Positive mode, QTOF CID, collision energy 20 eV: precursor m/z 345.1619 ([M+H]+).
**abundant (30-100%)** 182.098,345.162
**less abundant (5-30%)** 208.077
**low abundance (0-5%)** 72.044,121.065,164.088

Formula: C19H21FN2O3
Smiles: O=C(NCCc1cccc(O)c1)N1CCOC(c2cccc(F)c2)C1
